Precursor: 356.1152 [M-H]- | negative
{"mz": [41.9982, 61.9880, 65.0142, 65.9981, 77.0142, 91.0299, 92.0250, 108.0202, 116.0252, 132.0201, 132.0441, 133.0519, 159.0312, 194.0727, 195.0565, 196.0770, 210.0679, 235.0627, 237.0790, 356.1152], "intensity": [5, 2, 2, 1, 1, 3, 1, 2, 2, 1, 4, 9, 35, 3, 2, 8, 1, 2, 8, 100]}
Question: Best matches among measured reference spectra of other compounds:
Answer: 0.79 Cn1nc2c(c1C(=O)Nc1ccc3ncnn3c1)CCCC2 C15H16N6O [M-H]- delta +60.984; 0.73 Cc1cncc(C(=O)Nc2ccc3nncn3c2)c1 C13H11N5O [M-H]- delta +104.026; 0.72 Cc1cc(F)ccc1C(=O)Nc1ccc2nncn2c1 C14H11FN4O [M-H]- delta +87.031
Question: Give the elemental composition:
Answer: C20H15N5O2
Question: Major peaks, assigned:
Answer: 237.0790 C13H9N4O-; 159.0312 C7H3N4O-; 133.0519 C6H5N4-
Question: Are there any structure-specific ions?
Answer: 41.9982 = cyanate
Question: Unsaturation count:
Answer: 16
Question: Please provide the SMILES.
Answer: O=C(Nc1ccccc1)c1cccc(C(=O)Nc2ccc3nncn3c2)c1
Question: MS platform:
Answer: Orbitrap ID-X
Question: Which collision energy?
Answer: merged NCE 20/45/60
